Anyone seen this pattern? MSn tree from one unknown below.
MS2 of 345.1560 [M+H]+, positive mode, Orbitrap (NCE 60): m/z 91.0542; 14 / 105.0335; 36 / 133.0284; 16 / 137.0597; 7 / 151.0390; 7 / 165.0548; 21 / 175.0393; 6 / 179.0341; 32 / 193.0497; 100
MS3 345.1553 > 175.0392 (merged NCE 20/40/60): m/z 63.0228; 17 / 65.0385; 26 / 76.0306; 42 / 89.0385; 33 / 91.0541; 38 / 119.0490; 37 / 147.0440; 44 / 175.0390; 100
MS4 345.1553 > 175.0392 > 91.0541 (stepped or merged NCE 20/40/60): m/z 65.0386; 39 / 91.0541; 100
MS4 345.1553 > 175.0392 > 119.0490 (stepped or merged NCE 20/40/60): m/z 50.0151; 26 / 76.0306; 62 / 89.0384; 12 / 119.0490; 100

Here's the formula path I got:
C17H21N4O4+ -(C7H14N4O)-> C10H7O3+ -(C3O3)-> C7H7+
C17H21N4O4+ -(C7H14N4O)-> C10H7O3+ -(C2O2)-> C8H7O+
- MolecularFormula: C17H20N4O4
- Elucidated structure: COc1cc(C)c(C(=O)N2CCCC2c2nncn2C)cc1C(=O)O
